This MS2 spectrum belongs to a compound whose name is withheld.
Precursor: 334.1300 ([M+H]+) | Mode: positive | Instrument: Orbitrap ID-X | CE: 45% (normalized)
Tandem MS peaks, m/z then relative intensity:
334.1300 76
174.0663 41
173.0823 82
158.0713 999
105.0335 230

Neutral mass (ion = [M+H]+): 334.1300 - 1.0073 = 333.1227 Da.
Considering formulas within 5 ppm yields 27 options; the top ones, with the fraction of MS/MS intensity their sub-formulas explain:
C9H17FN9O2P +0.1 ppm, 100%
C18H15N5O2 +0.4 ppm, 100%
C15H16FN5O3 -3.0 ppm, 100%
C13H16ClN9 +3.0 ppm, 100%
C13H15F4N5O +4.4 ppm, 100%
Same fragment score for C18H15N5O2 and C13H16ClN9; reported formula C18H15N5O2 (error +0.4 ppm, RDBE 14).
Product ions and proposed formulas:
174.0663 C9H8N3O+, loss of C9H8N2O
173.0823 C9H9N4+, loss of C9H7NO2
158.0713 C9H8N3+, loss of C9H8N2O2
105.0335 C7H5O+, loss of C11H11N5O; benzoyl
Fragment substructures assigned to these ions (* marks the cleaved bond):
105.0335 *C(=O)c1ccccc1
The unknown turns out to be N-{[3-(1-METHYL-1H-1,3-BENZODIAZOL-5-YL)-1,2,4-OXADIAZOL-5-YL]METHYL}BENZAMIDE; its formula is C18H15N5O2 and its SMILES is c1ccc(C(=O)NCc2nc(-c3ccc4c(c3)ncn4C)no2)cc1.
